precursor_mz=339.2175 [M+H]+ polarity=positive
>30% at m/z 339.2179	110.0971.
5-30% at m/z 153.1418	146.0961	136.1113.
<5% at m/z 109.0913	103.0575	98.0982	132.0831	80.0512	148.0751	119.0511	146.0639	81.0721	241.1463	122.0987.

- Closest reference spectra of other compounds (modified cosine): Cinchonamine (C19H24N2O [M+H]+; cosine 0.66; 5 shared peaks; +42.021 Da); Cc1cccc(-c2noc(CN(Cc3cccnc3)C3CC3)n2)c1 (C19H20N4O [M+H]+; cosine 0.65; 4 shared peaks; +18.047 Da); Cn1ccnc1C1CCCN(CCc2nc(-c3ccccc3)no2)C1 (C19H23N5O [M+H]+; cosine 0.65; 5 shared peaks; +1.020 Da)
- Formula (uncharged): C20H26N4O
- Identity: 8-{4-[(1H-imidazol-1-yl)methyl]benzoyl}-1-methyl-1,8-diazaspiro[4.5]decane
- What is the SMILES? CN1CCCC12CCN(C(=O)c1ccc(Cn3ccnc3)cc1)CC2
- Which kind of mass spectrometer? Bruker timsTOF Pro 2
- Energy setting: stepped 20/40/60 eV
- CCS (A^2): 195.0
